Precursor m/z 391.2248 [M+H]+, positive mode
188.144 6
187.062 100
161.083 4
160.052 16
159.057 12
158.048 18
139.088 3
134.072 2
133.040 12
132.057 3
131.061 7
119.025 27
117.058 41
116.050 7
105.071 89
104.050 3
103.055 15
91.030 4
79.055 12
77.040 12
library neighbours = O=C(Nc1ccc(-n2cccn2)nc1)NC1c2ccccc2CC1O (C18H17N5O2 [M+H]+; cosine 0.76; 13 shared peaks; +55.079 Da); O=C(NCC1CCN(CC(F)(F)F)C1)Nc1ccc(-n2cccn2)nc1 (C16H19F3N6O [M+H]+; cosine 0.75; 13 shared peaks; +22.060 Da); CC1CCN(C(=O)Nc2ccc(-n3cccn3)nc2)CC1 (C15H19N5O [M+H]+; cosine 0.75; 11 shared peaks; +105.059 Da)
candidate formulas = C22H26N6O (+1.8 ppm), C16H28F2N6O3 (-4.0 ppm), C21H36ClFOS (+4.1 ppm), C14H27FN8O4 (+9.2 ppm), C11H32Cl2N10O (+9.6 ppm); 62 CHNOPSFCl formulas within 10 ppm
formula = C22H26N6O
groups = tertiary amine, urea, benzene ring, pyridine, pyrrolidine, pyrazole
smiles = O=C(NCC1CCN(CCc2ccccc2)C1)Nc1ccc(-n2cccn2)nc1
instrument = Bruker timsTOF Pro 2
collision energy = 60 eV
ccs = 201.6
